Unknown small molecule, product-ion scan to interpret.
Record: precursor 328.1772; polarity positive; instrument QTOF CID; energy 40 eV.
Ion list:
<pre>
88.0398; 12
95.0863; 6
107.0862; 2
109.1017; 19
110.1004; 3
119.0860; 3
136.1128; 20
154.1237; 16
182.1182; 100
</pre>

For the [M+H]+ case the neutral comes to 328.1772 - 1.0073 = 327.1699 Da.
Elemental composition C17H21N5O2 (+1.2 ppm, RDBE 10), picked from 30 formulas within 10 ppm.
Peak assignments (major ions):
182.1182 C10H16NO2+, loss of C7H6N4
154.1237 C9H16NO+, loss of C8H6N4O
136.1128 C9H14N+, loss of C8H8N4O2
109.1017 C8H13+, loss of C9H9N5O2
88.0398 C3H6NO2+, loss of C14H16N4
Possible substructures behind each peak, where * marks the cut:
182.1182 *CN1C(C(=O)O)CC2CCCCC21
154.1237 *C(=O)C1CC2CCCCC2N1*
136.1128 *CN1C(*)CC2CCCCC21
Structure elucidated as O=C(O)C1CC2CCCCC2N1Cc1nnnn1-c1ccccc1; its formula is C17H21N5O2.
